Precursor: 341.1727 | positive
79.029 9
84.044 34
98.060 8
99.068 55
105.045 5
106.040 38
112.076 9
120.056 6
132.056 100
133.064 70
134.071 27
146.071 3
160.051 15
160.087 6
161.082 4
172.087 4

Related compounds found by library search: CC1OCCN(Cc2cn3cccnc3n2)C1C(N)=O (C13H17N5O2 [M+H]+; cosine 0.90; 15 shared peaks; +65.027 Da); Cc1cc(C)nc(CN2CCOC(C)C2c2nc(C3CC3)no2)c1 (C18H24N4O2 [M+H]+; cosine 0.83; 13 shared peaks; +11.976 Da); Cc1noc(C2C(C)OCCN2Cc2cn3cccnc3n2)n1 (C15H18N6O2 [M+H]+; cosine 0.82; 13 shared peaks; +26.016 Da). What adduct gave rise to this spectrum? [M+H]+. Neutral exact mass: 340.1648. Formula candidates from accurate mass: C17H20N6O2 (+1.9 ppm), C19H26F2OS (-5.3 ppm), C12H26FN4O4P (-6.3 ppm), C19H29ClOS (+7.8 ppm), C18H25FO5 (-9.3 ppm); 50 CHNOPSFCl formulas within 10 ppm. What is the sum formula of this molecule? C17H20N6O2. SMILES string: CC1OCCN(Cc2cn3cccnc3n2)C1c1nc(C2CC2)no1. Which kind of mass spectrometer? Bruker timsTOF Pro 2. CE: 60 eV. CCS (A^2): 178.8.
